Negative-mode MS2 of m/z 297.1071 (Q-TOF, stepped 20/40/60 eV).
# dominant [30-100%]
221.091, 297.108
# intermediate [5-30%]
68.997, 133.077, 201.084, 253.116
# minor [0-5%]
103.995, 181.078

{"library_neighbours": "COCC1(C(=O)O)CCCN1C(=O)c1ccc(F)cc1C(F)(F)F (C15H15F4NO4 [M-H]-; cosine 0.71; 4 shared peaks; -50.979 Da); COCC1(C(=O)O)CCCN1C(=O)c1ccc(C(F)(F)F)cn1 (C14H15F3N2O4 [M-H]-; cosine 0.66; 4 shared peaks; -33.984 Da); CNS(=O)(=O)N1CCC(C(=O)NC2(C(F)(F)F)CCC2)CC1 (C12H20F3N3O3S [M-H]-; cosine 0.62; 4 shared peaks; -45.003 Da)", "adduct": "[M-H]-", "candidate_formulas": "C11H17F3N2O4 (+1.1 ppm), C15H20FO3P (+3.2 ppm), C12H18F4N2S (+5.7 ppm), C19H16F2O (-8.5 ppm); 39 CHNOPSFCl formulas within 10 ppm", "formula": "C11H17F3N2O4", "smiles": "COCC1(C(=O)O)CCCN1CC(=O)NCC(F)(F)F"}
